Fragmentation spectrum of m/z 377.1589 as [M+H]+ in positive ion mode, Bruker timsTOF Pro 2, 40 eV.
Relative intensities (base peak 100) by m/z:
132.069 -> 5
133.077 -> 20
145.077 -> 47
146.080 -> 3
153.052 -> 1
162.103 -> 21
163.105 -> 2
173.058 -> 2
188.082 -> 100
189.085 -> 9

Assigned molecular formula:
C19H19F3N4O
Predicted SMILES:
CC(NC(=O)NCCc1cn2ccccc2n1)c1cccc(C(F)(F)F)c1
